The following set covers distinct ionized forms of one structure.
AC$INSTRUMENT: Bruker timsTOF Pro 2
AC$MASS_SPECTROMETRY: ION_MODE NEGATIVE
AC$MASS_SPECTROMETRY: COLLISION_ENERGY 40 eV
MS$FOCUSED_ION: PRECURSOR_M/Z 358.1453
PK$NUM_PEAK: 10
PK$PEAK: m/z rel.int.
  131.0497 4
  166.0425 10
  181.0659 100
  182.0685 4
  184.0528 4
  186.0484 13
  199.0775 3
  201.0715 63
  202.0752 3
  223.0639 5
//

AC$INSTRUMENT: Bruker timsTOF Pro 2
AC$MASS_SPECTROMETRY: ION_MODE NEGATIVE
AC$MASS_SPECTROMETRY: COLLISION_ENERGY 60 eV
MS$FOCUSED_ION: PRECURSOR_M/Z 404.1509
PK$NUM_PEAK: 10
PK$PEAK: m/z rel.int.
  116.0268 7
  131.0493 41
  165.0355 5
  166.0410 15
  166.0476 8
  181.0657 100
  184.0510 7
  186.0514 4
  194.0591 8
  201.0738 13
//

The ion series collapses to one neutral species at 359.1526 from 358.1453 as [M-H]-; 359.1527 from 404.1509 as [M+HCOO]-.
Formula: C20H22FNO4. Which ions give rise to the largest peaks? from the [M-H]- precursor, 223.0639 C14H9NO2-; 186.0484 C12H7FO-; 181.0659 C13H9O-; 166.0425 C12H6O-. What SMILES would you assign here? COc1ccc(-c2ccc(C(=O)NCC3(O)CCOCC3)c(F)c2)cc1.
